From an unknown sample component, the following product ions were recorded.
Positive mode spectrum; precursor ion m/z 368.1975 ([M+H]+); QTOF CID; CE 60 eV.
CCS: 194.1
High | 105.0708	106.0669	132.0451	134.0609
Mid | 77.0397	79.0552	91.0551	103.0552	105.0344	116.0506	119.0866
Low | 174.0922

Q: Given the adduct [M+H]+, what is the neutral mass? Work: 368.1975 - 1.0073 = 367.1902 Da.
48 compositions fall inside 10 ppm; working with C21H25N3O3 (+1.7 ppm; RDBE 11).
Fragment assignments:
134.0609 C8H8NO+, loss of C13H18N2O2
132.0451 C8H6NO+, loss of C13H20N2O2
119.0866 C9H11+, loss of C12H15N3O3
116.0506 C8H6N+, loss of C13H20N2O3
106.0669 C7H8N+, loss of C14H18N2O3
105.0344 C7H5O+, loss of C14H21N3O2
91.0551 C7H7+, loss of C14H19N3O3; benzyl/tropylium
79.0552 C6H7+, loss of C15H19N3O3
77.0397 C6H5+, loss of C15H21N3O3; phenyl
The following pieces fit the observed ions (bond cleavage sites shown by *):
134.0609 *c1ccccc1CC(N)=O
132.0451 *c1ccccc1CC(N)=O
106.0669 *Cc1ccccc1N*
91.0551 *c1cccc(C)c1
Formula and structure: C21H25N3O3; Cc1cccc(C(C)(C)CNC(=O)C(=O)Nc2ccccc2CC(N)=O)c1
